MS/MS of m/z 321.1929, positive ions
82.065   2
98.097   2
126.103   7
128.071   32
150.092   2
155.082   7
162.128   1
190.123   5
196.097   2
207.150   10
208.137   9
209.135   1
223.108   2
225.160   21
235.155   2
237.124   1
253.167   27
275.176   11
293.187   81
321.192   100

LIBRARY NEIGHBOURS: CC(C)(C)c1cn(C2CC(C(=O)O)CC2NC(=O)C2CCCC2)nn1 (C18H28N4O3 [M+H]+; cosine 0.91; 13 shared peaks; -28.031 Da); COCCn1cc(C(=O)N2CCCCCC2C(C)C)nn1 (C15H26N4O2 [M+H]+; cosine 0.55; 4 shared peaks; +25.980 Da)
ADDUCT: [M+H]+
CANDIDATE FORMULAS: C16H24N4O3 (+2.4 ppm), C15H29ClN2O3 (-3.3 ppm), C16H24F4N2 (-6.1 ppm); 18 CHNOPSFCl formulas within 10 ppm
FORMULA: C16H24N4O3
PRECURSOR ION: C16H25N4O3+
FRAGMENTS: 253.167 C12H21N4O2+, 128.071 C6H10NO2+, 126.103 C6H12N3+
GROUPS: carboxylic acid, amide
SMILES: CC(C)(C)c1cn(C2CC(C(=O)O)CC2NC(=O)C2CC2)nn1
INSTRUMENT: Bruker timsTOF Pro 2
COLLISION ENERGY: 20 eV
CCS: 175.5
